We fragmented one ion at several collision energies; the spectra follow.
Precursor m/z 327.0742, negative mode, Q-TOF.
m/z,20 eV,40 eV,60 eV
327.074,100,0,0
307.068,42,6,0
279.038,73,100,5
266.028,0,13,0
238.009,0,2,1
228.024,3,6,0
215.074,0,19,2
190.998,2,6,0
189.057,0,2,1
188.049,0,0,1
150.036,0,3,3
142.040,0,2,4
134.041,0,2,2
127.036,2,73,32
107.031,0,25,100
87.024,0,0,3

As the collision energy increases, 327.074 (C13H13F2N4O2S-) gives way to 107.031 (C7H4F-) as the dominant ion.
- Ionization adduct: [M-H]-
- Which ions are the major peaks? 307.068 C13H12FN4O2S-, 279.038 C11H8FN4O2S-, 266.028 C10H7FN4O2S-, 127.036 C7H5F2-, 107.031 C7H4F-
- Which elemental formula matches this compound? C13H14F2N4O2S
- Annotated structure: Cc1cc(S(=O)(=O)Nc2nc3n(n2)CCCC3)c(F)cc1F
- Record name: 2,4-difluoro-5-methyl-N-{5H,6H,7H,8H-[1,2,4]triazolo[1,5-a]pyridin-2-yl}benzene-1-sulfonamide
